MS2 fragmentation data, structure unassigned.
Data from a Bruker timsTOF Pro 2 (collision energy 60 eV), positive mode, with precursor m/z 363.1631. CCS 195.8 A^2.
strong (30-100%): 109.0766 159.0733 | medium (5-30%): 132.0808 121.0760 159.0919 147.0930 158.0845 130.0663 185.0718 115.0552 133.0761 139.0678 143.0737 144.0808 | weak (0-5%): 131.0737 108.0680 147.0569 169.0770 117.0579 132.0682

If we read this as [M+H]+, the neutral should be 363.1631 - 1.0073 = 362.1558 Da.
Elemental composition C18H20F2N4O2 (+1.1 ppm, RDBE 10), picked from 78 formulas within 10 ppm.
Consistent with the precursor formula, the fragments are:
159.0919 C10H11N2+, loss of C8H10F2N2O2
159.0733 C7H9F2N2+, loss of C11H12N2O2
144.0808 C10H10N+, loss of C8H11F2N3O2
133.0761 C8H9N2+, loss of C10H12F2N2O2
132.0808 C9H10N+, loss of C9H11F2N3O2
121.0760 C7H9N2+, loss of C11H12F2N2O2
109.0766 C6H9N2+, loss of C12H12F2N2O2
Fragment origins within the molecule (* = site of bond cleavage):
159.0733 *Cc1c(C)nn(C(F)F)c1C
109.0766 *Cc1c(C)nn(*)c1C
Hence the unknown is Cc1nn(C(F)F)c(C)c1CC(=O)Nc1ccc2c(c1)CCCC(=O)N2, corresponding to C18H20F2N4O2.
